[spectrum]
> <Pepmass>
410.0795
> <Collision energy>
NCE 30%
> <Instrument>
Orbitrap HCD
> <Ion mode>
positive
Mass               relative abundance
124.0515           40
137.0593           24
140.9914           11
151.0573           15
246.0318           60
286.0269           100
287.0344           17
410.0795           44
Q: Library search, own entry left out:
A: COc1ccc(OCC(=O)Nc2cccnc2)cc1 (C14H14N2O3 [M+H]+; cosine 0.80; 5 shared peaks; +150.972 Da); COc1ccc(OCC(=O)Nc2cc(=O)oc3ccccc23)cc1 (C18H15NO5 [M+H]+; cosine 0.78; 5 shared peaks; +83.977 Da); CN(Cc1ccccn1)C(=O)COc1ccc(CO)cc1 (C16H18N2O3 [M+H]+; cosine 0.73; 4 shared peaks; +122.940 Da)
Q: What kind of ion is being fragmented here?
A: [M+H]+
Q: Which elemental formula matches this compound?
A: C22H16ClNO5
Q: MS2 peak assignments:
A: 286.0269 C15H9ClNO3+; 246.0318 C13H9ClNO2+; 137.0593 C8H9O2+
Q: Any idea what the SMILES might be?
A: c12cc(NC(=O)COc3ccc(OC)cc3)ccc1c(=O)c1cccc(Cl)c1o2
